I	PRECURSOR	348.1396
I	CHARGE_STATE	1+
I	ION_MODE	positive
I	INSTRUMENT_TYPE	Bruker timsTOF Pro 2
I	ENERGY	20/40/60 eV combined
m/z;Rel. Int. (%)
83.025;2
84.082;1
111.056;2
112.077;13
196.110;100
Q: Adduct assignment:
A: [M+H]+
Q: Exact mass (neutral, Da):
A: 347.1318
Q: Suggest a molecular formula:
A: C12H16F3N7O2
Q: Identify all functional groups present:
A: tertiary amine, morpholine, trifluoromethyl
Q: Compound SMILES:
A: Cc1noc(C2CN(Cc3nnnn3CC(F)(F)F)CC(C)O2)n1
